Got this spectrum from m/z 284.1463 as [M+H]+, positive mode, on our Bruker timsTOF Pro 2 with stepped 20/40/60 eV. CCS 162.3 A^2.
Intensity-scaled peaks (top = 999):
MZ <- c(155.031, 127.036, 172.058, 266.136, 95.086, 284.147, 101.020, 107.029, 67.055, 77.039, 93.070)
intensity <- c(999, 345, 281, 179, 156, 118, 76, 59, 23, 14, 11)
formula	C15H19F2NO2
smiles	Cc1cc(C(=O)NC2CCCC2(C)CO)c(F)cc1F
